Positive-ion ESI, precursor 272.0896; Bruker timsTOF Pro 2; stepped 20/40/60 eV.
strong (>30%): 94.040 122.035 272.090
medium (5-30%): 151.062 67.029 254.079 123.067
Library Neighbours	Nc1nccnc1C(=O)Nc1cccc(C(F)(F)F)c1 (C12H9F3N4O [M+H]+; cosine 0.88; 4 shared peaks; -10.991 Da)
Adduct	[M+H]+
Formula	C11H9N7O2
Fragments	254.079 C11H8N7O+; 151.062 C6H7N4O+; 123.067 C5H7N4+; 122.035 C5H4N3O+; 94.040 C4H4N3+
Smiles	Nc1nccnc1C(=O)Nc1nnc(-c2ccco2)[nH]1
Name	3-amino-N-[5-(furan-2-yl)-4H-1,2,4-triazol-3-yl]pyrazine-2-carboxamide
